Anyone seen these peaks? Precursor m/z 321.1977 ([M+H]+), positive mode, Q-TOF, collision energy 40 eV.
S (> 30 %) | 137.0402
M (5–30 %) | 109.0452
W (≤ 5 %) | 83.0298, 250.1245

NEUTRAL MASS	320.1900
PRECURSOR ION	C18H26FN2O2+
FRAGMENTS	250.1245 C14H17FNO2+; 137.0402 C8H6FO+; 109.0452 C7H6F+
FORMULA	C18H25FN2O2
GROUPS	amide, primary amine, benzene ring, piperidine, aryl fluoride
SMILES	Cc1c(F)cccc1C(=O)N1CCC(C2CC(N)CCO2)CC1
NAME	2-[1-(3-fluoro-2-methylbenzoyl)piperidin-4-yl]oxan-4-amine
